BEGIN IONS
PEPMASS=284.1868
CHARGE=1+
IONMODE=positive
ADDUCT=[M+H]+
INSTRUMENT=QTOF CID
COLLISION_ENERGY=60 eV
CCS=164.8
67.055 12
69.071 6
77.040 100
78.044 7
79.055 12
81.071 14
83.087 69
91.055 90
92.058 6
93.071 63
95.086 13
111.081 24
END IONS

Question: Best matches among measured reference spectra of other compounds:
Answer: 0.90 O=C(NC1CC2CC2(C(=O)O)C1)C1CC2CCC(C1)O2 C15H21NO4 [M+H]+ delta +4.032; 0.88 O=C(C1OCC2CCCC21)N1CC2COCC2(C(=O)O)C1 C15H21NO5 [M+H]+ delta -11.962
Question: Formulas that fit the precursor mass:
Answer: C12H26FNO5 (+0.1 ppm), C15H25NO4 (+4.1 ppm), C10H26ClN5O2 (+7.1 ppm); 12 CHNOPSFCl formulas within 10 ppm
Question: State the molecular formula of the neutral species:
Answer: C15H25NO4
Question: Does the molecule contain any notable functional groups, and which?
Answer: carboxylic acid, amide
Question: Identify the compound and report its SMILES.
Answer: CCC(CC)(CNC(=O)C12CCCC1OCC2)C(=O)O
